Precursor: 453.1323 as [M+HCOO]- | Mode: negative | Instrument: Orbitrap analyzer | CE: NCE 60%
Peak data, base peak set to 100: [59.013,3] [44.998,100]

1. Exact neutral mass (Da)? 408.1340
2. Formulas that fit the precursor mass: C21H25ClO6 (+0.3 ppm), C16H22F2N2O8 (-0.8 ppm), C22H20N2O6 (+4.8 ppm); 93 CHNOPSFCl formulas within 5 ppm
3. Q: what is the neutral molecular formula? C21H25ClO6
4. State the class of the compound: Organooxygen compounds / Carbohydrates and carbohydrate conjugates
5. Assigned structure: CCOc1ccc(Cc2cc(C3OC(CO)C(O)C(O)C3O)ccc2Cl)cc1
6. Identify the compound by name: Dapagliflozin
